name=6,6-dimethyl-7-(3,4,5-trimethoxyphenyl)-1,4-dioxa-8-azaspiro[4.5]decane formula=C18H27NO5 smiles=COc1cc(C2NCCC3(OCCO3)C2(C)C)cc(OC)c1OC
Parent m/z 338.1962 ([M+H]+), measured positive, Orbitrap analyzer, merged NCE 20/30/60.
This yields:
> 30 %	87.0437	181.0859
5–30 %	43.0177	116.0704	208.0969	295.1541	338.1963
≤ 5 %	148.0517	162.0548	177.0785
